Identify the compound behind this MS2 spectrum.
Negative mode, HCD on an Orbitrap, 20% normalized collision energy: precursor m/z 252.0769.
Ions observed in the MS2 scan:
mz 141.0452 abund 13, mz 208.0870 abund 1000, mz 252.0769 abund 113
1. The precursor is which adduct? [M-H]-
2. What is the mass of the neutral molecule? 253.0851
3. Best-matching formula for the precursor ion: C14H10N3O2-
4. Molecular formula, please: C14H11N3O2
5. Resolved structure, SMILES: n1cc(C(=O)O)cc2c(C)nn(-c3ccccc3)c12
